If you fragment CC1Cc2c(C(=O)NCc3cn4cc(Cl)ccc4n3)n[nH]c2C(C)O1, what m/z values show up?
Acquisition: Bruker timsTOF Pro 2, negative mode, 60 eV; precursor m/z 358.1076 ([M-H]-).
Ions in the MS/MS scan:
- +++ (>30%): 107.061	151.008	206.009
- ++ (5-30%): 107.057
